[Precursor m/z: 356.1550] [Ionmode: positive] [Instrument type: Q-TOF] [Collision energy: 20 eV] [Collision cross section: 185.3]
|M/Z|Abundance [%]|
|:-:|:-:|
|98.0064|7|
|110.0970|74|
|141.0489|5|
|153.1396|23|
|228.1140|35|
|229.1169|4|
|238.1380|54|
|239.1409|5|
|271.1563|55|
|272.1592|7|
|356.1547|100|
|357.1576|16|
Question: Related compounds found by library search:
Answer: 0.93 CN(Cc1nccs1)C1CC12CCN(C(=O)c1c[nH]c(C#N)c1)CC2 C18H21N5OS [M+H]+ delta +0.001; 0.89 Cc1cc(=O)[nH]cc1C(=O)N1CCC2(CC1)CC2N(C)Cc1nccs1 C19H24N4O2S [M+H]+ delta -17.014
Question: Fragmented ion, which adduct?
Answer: [M+H]+
Question: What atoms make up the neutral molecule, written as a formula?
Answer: C18H21N5OS
Question: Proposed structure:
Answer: CN(Cc1nccs1)C1CC12CCN(C(=O)c1cc(C#N)c[nH]1)CC2
